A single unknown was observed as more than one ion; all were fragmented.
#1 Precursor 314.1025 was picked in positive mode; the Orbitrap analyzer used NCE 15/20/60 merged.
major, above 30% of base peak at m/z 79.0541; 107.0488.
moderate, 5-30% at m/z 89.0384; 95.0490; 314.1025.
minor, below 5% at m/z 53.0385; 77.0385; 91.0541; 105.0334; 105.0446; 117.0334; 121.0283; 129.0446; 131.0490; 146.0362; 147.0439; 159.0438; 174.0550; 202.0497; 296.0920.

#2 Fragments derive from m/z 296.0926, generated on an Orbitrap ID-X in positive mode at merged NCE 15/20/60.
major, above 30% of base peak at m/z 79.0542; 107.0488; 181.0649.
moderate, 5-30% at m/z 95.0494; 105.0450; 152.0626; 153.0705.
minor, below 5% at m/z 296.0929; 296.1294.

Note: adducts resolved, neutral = 313.0952 from 314.1025 as [M+H]+; 313.0959 from 296.0926 as [M+H-H2O]+.
formula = C17H15NO5
fragments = from the [M+H-H2O]+ precursor, 95.0494 C6H7O+, 79.0542 C6H7+
smiles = O=C(NCCC(O)c1ccco1)c1cc(=O)c2ccccc2o1
